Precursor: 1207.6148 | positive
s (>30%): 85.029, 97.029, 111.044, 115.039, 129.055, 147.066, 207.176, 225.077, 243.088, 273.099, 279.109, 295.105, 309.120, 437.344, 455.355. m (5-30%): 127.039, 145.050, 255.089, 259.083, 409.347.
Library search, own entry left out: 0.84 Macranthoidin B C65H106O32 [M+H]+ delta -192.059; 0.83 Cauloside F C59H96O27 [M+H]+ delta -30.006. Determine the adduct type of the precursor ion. [M+H]+. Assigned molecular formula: C58H94O26. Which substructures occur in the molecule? ester; alcohol; glycoside. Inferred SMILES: C12(C)CCC3(C(=O)OC4OC(CO)C(OC5OC(CO)C(O)C(O)C5O)C(O)C4O)CCC(C)(C)CC3C1=CCC1C3(C)CCC(OC4OCC(O)C(OC5OCC(O)C(O)C5O)C4OC4OC(C)C(O)C(O)C4O)C(C)(CO)C3CCC12C. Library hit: Fulvotomentoside A. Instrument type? Orbitrap ID-X. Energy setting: NCE 20.
